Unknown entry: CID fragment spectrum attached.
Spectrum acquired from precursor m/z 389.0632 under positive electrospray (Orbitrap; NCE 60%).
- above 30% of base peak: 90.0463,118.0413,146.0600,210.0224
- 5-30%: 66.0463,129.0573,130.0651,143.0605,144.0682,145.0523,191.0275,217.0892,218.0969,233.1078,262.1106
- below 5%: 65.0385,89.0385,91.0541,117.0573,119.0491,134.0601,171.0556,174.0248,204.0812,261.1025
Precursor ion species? [M+H]+. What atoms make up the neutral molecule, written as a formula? C18H16N2O4S2. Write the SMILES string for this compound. C[S+]([O-])Cc1cccc(C(=O)NS(=O)(=O)c2cccc3ncccc23)c1.
